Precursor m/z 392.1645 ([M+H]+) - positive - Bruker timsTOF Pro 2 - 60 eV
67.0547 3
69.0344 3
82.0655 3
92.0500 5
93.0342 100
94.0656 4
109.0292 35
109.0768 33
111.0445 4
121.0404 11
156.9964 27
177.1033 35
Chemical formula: C19H25N3O4S
Key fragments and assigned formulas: 177.1033 C10H13N2O+, 156.9964 C6H5O3S+, 121.0404 C6H5N2O+, 109.0768 C6H9N2+, 93.0342 C6H5O+, 82.0655 C5H8N+
In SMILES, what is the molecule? CC(C)Oc1ccc(S(=O)(=O)NC2(c3noc(C4CC4)n3)CCCC2)cc1
